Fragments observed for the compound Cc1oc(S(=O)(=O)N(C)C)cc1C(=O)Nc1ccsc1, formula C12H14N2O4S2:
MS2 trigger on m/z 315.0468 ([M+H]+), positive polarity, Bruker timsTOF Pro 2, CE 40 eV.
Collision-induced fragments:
216.0330:100 191.0153:3 152.0705:11 128.9634:2 125.0735:3 124.0767:98 109.0537:4 109.0300:7 107.0296:4 96.0815:55 92.0182:3 82.0663:40
Collision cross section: 175.5
